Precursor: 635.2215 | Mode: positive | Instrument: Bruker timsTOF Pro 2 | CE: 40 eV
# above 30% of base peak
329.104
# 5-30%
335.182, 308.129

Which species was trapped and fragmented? [2M+Na]+
Proposed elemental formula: C14H18N4O2S
Proposed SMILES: CC(C)(C)n1cc(NC(=O)CNC(=O)c2ccsc2)cn1
